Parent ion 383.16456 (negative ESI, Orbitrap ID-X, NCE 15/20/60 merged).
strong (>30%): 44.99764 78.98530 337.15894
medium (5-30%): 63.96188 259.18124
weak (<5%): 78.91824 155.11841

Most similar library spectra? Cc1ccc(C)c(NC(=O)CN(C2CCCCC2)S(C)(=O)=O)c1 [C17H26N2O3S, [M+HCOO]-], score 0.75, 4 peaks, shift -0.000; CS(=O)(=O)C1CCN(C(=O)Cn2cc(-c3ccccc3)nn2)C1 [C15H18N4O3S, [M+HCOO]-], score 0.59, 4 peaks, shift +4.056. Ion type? [M+HCOO]-. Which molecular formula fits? C17H26N2O3S. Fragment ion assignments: 337.15894 C17H25N2O3S-; 259.18124 C16H23N2O-; 78.98530 CH3O2S-; 63.96188 O2S-. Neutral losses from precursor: CH2O2 (formic acid from the adduct) to 337.15894. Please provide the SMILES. C1CCCCC1N(CC(=O)NC(C)c1ccccc1)S(C)(=O)=O.
